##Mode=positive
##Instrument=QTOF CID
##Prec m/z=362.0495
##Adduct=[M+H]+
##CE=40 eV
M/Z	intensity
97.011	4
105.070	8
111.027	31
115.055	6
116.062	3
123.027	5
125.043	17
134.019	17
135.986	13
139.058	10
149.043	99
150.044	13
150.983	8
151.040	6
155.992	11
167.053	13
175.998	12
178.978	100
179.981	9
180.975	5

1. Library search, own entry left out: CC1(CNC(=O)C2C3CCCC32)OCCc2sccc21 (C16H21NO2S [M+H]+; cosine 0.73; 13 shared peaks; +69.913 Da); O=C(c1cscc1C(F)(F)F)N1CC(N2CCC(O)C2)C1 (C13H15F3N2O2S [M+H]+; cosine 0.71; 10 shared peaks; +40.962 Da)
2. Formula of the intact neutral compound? C15H14F3NO2S2
3. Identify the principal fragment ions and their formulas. 178.978 C6H2F3OS+; 167.053 C9H11OS+; 150.983 C5H2F3S+; 139.058 C8H11S+; 97.011 C5H5S+
4. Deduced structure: FC(F)(F)c1sccc1C(=O)NCC1(C)OCCc2sccc21
